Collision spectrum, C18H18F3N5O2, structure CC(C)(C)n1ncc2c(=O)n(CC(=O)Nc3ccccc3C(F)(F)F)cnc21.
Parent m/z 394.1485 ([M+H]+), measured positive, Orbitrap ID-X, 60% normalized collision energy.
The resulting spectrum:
strong (>30%): 137.046 149.046 167.056
medium (5-30%): 120.019 130.029 154.046 177.041 278.067
weak (<5%): 119.035 174.053 250.072 338.085
